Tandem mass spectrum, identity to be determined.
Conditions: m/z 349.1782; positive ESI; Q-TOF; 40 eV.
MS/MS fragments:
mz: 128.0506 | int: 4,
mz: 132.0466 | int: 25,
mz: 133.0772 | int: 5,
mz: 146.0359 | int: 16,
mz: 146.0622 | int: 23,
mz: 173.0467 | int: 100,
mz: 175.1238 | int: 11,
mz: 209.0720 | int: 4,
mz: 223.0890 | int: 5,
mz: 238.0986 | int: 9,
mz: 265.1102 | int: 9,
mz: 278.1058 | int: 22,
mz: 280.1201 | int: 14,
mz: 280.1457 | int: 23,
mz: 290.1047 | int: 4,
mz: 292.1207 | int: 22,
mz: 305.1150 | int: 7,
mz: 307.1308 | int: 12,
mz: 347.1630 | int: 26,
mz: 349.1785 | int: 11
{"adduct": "[M+H]+", "precursor_ion": "C19H21N6O+", "formula": "C19H20N6O", "rdbe": "13", "smiles": "n1(-c2ccc(C(=O)Nc3cccc4c3CN(CCC)C4)cn2)cncn1"}
